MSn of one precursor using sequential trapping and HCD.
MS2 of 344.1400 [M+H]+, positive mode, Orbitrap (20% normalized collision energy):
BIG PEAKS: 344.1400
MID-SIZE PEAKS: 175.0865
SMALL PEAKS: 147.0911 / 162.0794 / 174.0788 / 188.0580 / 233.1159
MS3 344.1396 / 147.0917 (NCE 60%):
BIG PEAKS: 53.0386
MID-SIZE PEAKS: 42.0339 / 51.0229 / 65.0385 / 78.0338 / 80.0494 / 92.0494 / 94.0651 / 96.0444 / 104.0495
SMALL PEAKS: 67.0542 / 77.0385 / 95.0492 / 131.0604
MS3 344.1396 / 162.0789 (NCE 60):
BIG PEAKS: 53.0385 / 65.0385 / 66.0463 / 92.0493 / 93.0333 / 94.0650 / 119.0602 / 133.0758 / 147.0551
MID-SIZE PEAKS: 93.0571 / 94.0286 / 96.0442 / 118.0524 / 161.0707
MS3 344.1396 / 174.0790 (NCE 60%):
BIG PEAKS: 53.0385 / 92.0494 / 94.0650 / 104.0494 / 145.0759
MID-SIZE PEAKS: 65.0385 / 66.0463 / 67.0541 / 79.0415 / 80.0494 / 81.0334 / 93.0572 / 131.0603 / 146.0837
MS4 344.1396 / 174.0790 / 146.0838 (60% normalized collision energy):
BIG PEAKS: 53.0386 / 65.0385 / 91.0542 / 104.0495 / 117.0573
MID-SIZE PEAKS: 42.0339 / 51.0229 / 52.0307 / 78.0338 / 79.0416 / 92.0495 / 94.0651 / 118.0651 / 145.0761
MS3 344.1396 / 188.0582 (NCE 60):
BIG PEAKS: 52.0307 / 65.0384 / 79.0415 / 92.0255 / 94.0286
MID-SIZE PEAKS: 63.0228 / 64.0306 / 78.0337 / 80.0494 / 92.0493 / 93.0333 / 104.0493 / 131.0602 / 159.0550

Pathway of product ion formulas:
C18H19FN3O3+, minus C9H8FNO3 gives C9H11N2+
C18H19FN3O3+, minus C9H9FNO2 gives C9H10N2O+
C18H19FN3O3+, minus C8H9FNO2 gives C10H10N2O+, minus CO gives C9H10N2+
C18H19FN3O3+, minus C8H11FNO gives C10H8N2O2+
Molecular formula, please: C18H18FN3O3. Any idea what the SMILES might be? Cn1cc(-c2ccco2)nc1CCNC(=O)COc1ccc(F)cc1.
